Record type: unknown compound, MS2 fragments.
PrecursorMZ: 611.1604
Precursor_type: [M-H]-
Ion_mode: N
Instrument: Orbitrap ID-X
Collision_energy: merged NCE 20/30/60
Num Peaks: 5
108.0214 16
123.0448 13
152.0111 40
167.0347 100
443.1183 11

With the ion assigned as [M-H]-, the free molecule has mass 611.1604 + 1.0073 = 612.1677.
Candidate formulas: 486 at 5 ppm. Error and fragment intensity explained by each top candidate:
C28H33FO12S 0.0 ppm, 100%
C24H24N10O10 0.0 ppm, 100%
C27H32O16 -2.2 ppm, 100%
Parsimony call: C27H32O16 (-2.2 ppm, RDBE 12) beats C24H24N10O10, which covers the fragments equally but needs more heteroatom kinds.
Formulas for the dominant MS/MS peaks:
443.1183 C19H23O12-, loss of C8H8O4
167.0347 C8H7O4-, loss of C19H24O12
152.0111 C7H4O4-, loss of C20H27O12
123.0448 C7H7O2-, loss of C20H24O14
108.0214 C6H4O2-, loss of C21H27O14
Class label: Phenylpropanoids and polyketides > Tannins > Hydrolyzable tannins
This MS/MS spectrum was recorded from COc1cc(C(=O)OCC2(O)COC(OC3C(Oc4ccc(C(=O)O)cc4OC)OC(CO)C(O)C3O)C2O)ccc1O, which has the formula C27H32O16.
Some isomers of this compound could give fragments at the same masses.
